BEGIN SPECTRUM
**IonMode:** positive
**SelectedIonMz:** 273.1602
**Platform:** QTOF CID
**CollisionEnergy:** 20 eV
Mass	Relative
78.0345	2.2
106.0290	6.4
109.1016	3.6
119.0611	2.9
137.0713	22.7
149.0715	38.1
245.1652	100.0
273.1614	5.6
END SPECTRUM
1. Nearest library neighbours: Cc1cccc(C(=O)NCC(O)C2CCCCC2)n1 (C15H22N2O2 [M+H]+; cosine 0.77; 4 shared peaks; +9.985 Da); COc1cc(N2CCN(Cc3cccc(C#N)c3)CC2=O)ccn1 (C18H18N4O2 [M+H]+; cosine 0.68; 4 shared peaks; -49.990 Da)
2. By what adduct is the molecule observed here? [M+H-NH3]+
3. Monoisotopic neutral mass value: 289.1790
4. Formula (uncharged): C16H23N3O2
5. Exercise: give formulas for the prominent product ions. 245.1652 C15H21N2O+; 149.0715 C8H9N2O+; 137.0713 C7H9N2O+; 109.1016 C8H13+; 106.0290 C6H4NO+
6. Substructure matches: amide, pyridine
7. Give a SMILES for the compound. C(C(N)=O)N(CCC1CCCCC1)C(=O)c1ccccn1
